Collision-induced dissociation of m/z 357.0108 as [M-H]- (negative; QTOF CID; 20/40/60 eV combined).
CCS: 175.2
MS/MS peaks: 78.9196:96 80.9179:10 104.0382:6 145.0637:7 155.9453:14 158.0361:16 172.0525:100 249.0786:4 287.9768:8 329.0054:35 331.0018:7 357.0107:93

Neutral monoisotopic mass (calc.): 358.0178. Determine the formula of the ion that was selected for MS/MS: C14H10BrN6O-. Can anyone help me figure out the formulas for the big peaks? 155.9453 C5H3BrN-; 104.0382 C6H4N2-; 78.9196 Br-. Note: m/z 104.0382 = C6H4N2-. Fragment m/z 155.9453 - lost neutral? C9H7N5O. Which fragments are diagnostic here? 78.9196 = bromide. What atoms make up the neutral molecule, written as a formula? C14H11BrN6O. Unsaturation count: 12. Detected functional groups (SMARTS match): amide, benzene ring, pyridine, aryl bromide. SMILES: Cc1nnnn1-c1cccc(NC(=O)c2cncc(Br)c2)c1. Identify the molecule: 5-bromo-N-[3-(5-methyl-1H-1,2,3,4-tetrazol-1-yl)phenyl]pyridine-3-carboxamide.
